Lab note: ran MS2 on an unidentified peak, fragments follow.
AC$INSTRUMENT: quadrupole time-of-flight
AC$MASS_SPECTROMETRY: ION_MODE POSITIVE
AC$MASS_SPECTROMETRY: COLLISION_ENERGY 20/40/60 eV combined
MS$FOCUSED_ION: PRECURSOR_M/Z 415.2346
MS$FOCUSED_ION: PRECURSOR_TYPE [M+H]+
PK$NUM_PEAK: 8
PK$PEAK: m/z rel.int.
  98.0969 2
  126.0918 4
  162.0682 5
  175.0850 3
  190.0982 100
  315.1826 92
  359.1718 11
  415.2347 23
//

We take [M+H]+, so the intact neutral weighs 415.2346 - 1.0073 = 414.2273 Da.
Elemental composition C22H30N4O4 (+1.5 ppm, RDBE 10), picked from 82 formulas within 10 ppm.
Fragment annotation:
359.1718 C18H23N4O4+, loss of butene (C4H8)
315.1826 C17H23N4O2+, loss of a Boc group, as isobutene + CO2 (C5H8O2)
190.0982 C10H12N3O+, loss of C12H19NO3
162.0682 C8H8N3O+, loss of C14H23NO3
126.0918 C7H12NO+, loss of C15H19N3O3
Product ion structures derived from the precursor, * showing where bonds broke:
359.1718 *OC(=O)N1CCC(c2nc(-c3c4n(c(C)cc3=O)CCC4)no2)CC1C
315.1826 *N1CCC(c2nc(-c3c4n(c(C)cc3=O)CCC4)no2)CC1C
162.0682 *c1noc(C2CCN(*)C(C)C2)n1
126.0918 *C(=O)N1CCC(*)CC1C
Result: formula C22H30N4O4, SMILES Cc1cc(=O)c(-c2noc(C3CCN(C(=O)OC(C)(C)C)C(C)C3)n2)c2n1CCC2
Similar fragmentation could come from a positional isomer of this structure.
